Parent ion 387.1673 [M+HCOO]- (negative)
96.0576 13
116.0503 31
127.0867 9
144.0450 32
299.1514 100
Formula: C18H22N4O3
Groups: amide, methoxy, benzene ring, pyrazole
Smiles: COCCn1cc(CNC(=O)C2Cc3ccccc3N2C(C)=O)cn1
Instrument: Bruker timsTOF Pro 2
Collision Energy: 40 eV
Ccs: 194.5
